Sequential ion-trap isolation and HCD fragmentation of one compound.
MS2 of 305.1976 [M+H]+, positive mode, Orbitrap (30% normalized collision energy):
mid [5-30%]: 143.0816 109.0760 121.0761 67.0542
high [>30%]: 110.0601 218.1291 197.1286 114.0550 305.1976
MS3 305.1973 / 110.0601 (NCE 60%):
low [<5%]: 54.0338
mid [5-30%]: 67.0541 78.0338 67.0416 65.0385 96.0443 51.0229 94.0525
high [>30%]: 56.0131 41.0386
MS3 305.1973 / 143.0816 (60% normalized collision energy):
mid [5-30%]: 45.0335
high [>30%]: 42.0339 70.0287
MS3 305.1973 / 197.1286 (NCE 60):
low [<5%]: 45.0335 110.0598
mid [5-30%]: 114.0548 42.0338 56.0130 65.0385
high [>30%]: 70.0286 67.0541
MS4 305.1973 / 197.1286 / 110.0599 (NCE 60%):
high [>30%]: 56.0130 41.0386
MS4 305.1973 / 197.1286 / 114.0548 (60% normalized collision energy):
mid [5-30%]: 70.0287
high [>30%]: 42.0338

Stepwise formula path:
C16H25N4O2+, minus C10H17N3O gives C6H8NO+
C16H25N4O2+, minus C10H14N2 gives C6H11N2O2+
C16H25N4O2+, minus C6H8N2 gives C10H17N2O2+, minus C4H9NO gives C6H8NO+
C16H25N4O2+, minus C6H8N2 gives C10H17N2O2+, minus C5H9N gives C5H8NO2+
1. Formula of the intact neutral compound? C16H24N4O2
2. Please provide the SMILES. CN(c1ccccn1)C1CCN(C(=O)N2CCOCC2)CC1
3. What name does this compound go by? N-methyl-N-[1-(morpholine-4-carbonyl)piperidin-4-yl]pyridin-2-amine
